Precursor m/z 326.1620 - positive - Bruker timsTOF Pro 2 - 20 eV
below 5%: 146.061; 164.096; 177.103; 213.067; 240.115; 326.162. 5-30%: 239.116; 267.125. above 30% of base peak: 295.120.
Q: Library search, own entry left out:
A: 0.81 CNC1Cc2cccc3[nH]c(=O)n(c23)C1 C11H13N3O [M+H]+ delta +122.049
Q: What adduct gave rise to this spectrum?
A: [M+H]+
Q: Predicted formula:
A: C17H19N5O2
Q: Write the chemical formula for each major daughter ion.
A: 295.120 C16H15N4O2+; 267.125 C15H15N4O+
Q: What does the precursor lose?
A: CH5N (methylamine) to 295.120
Q: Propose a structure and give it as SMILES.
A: c1(C)ccc(NCc2cc(-c3cnn(C)c3)no2)c(C(=O)NC)c1
